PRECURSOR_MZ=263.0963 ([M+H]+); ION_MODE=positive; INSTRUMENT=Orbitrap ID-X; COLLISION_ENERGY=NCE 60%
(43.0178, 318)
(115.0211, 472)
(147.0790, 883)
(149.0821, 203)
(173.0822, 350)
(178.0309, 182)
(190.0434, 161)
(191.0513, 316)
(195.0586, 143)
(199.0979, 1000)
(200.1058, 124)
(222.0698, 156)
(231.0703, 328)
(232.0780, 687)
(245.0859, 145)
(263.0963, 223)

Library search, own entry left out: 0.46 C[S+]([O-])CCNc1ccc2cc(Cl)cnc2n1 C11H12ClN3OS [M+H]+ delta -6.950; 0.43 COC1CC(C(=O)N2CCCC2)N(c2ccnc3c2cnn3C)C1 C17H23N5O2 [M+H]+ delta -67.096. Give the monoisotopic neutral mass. 262.0888. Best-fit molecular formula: C12H14N4OS. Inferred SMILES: CC1=C(CCO)SC2=Nc3nc(C)ncc3CN21. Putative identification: Thiochrome.
